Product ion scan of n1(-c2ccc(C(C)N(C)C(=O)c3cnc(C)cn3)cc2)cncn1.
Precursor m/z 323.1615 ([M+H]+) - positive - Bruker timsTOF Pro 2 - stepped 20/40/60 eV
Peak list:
MAJOR:
131.0608,145.0755,172.0873 [C10H10N3+],323.1622 [C17H19N6O+]
MODERATE:
91.0544 [C7H7+],93.0449 [C5H5N2+],95.0607 [C5H7N2+],118.0653,128.0497,174.1013 [C10H12N3+],187.0978 [C10H11N4+]
Ion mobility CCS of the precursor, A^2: 191.4
